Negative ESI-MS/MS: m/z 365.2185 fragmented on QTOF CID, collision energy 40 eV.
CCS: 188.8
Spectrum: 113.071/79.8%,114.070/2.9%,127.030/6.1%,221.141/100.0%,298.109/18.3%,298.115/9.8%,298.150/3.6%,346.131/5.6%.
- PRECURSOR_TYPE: [M+HCOO]-
- Give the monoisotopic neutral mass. 320.2212
- Candidate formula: C17H28N4O2
- What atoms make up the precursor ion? C18H29N4O4-
- What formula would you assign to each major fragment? 221.141 C11H17N4O-; 113.071 C5H9N2O-
- Suggested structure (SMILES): Cc1c(CNC(=O)C2CCCN2C(=O)CC(C)(C)C)cnn1C
